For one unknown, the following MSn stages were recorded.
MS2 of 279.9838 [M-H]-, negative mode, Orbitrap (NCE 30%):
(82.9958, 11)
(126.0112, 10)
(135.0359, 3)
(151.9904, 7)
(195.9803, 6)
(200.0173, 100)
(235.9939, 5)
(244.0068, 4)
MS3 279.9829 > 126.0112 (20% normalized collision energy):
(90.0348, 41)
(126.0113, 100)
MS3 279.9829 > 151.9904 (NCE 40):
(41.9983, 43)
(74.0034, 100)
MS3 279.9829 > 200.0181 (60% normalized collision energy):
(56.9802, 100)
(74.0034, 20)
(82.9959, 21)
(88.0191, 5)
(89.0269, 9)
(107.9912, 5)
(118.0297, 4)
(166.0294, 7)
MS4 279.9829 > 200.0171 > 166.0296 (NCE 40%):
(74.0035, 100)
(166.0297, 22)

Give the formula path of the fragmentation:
C12H7ClNO3S- -(C6H2O3S)-> C6H5ClN-
C12H7ClNO3S- -(C5H4O2S)-> C7H3ClNO-
C12H7ClNO3S- -(CHClO2)-> C11H6NOS- -(H2S)-> C11H4NO-
{"formula": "C12H8ClNO3S", "smiles": "O=C(O)c1ccc(Cl)c(NC(=O)c2cccs2)c1", "name": "4-chloro-3-(thiophene-2-amido)benzoic acid"}
